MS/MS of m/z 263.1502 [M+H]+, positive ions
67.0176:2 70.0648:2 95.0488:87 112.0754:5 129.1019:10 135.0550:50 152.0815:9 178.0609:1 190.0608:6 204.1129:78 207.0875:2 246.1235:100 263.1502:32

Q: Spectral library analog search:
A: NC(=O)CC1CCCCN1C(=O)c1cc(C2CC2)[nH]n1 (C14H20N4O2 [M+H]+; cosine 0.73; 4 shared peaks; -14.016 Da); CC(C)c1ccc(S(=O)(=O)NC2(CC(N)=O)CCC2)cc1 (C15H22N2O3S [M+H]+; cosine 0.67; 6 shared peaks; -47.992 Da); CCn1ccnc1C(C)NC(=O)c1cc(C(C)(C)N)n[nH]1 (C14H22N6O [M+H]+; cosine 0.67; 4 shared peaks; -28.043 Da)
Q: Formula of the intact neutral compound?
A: C13H18N4O2
Q: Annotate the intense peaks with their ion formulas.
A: 246.1235 C13H16N3O2+; 204.1129 C11H14N3O+; 95.0488 C6H7O+
Q: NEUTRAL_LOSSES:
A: H3N (ammonia) to 246.1235
Q: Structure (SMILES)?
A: Cc1ncc(C(=O)NC2(CC(N)=O)CCC2)c(C)n1
Q: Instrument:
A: Orbitrap ID-X
Q: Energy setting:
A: NCE 20
